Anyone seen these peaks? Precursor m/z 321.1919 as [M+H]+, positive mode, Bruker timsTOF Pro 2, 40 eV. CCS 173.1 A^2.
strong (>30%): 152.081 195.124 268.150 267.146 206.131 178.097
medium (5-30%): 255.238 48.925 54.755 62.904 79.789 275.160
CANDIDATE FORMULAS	C14H26F2N4S (0.0 ppm), C16H24N4O3 (-0.7 ppm), C16H32O2S2 (+0.8 ppm), C9H21FN10O2 (+4.1 ppm), C16H29FO3S (+7.7 ppm); 19 CHNOPSFCl formulas within 10 ppm
FORMULA	C16H24N4O3
FRAGMENTS	267.146 C12H19N4O3+; 195.124 C9H15N4O+; 152.081 C7H10N3O+
SMILES	c1cnc(N2CCN(C(=O)C(C)OCC3CC3)CC2)nc1OC
NAME	2-(cyclopropylmethoxy)-1-[4-(4-methoxypyrimidin-2-yl)piperazin-1-yl]propan-1-one
